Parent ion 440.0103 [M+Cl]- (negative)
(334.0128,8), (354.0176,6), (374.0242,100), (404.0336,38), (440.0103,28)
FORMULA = C17H15ClF3NO3S
SMILES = O=C(NC(CO)c1ccc(Cl)cc1C(F)(F)F)c1cc2c(s1)CCOC2
NAME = N-{1-[4-chloro-2-(trifluoromethyl)phenyl]-2-hydroxyethyl}-4H,6H,7H-thieno[3,2-c]pyran-2-carboxamide
INSTRUMENT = Bruker timsTOF Pro 2
COLLISION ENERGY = 20 eV
CCS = 266.1
